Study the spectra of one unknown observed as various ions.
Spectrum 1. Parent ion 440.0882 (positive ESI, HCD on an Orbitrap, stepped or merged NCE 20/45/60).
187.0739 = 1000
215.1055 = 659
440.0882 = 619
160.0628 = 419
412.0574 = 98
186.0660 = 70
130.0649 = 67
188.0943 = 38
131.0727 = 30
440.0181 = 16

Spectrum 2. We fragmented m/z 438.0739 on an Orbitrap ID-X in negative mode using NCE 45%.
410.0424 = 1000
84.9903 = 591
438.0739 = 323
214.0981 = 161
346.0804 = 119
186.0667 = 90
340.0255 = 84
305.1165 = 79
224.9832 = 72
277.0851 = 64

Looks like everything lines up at 439.0809 from 440.0882 as [M+H]+, 439.0812 from 438.0739 as [M-H]- neutral.
Chemical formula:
C19H16F3N3O4S
Formula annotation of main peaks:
from the [M+H]+ precursor, 412.0574 C17H13F3N3O4S+, 186.0660 C10H8N3O+
Putative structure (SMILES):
CCOc1ccc(-c2cccc(NS(=O)(=O)c3ccc(OC(F)(F)F)cc3)c2)nn1
State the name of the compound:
N-[3-(6-ethoxypyridazin-3-yl)phenyl]-4-(trifluoromethoxy)benzene-1-sulfonamide
